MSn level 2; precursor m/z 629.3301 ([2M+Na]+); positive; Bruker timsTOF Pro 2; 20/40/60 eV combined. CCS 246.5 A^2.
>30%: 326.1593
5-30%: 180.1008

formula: C15H21N5O2
smiles: COC(=O)C(NCc1nnnn1-c1ccccc1)C(C)(C)C
